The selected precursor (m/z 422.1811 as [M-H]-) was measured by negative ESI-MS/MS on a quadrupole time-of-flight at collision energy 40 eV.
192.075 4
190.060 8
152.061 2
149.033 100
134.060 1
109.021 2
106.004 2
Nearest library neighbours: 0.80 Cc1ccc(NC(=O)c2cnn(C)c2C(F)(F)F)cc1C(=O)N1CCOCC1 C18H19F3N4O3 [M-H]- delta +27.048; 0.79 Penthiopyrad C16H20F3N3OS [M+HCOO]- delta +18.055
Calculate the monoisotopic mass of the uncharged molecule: 423.1882
Formula: C20H24F3N5O2
Peak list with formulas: 192.075 C7H9F3N3-; 190.060 C7H7F3N3-; 149.033 C5H4F3N2-
In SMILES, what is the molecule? CN(Cc1cn(C)nc1C(F)(F)F)C(=O)NC1CCCN(C(=O)c2ccccc2)C1
